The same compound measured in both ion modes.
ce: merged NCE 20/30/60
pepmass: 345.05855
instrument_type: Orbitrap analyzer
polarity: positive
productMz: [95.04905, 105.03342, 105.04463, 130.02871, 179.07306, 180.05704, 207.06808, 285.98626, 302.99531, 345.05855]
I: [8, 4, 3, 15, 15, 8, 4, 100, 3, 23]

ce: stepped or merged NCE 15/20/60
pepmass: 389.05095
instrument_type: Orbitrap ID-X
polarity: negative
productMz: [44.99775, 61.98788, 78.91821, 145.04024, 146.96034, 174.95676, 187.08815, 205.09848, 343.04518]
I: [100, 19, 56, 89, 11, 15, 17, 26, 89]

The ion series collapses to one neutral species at 344.0513 from 345.05855 as [M+H]+, 344.0527 from 389.05095 as [M+HCOO]-.
Q: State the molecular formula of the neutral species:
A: C17H17BrN2O
Q: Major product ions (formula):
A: from the [M+H]+ precursor, 285.98626 C14H9BrNO+, 207.06808 C14H9NO+, 179.07306 C13H9N+, 130.02871 C8H4NO+, 105.03342 C7H5O+
Q: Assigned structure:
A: CCCN1C(=O)c2ccccc2NC1c1ccc(Br)cc1
